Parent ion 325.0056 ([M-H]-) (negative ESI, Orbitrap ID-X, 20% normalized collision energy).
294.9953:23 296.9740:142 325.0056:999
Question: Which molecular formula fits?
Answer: C13H11ClN2O4S
Question: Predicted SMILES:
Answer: C1COc2ccc(NS(=O)(=O)c3ccc(Cl)nc3)cc2O1
